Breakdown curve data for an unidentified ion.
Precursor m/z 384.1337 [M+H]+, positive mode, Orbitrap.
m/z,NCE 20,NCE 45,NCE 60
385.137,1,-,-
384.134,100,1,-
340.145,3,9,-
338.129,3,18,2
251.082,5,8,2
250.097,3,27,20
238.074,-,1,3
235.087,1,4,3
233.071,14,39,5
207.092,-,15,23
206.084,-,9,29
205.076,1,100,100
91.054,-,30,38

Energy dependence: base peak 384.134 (C23H18N3O3+) at low CE -> 205.076 (C14H9N2+) at high CE.
- Suggest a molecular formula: C23H17N3O3
- What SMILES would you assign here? C(=O)(O)C(NC(=O)c1cc(-c2ccccn2)nc2ccccc12)c1ccccc1
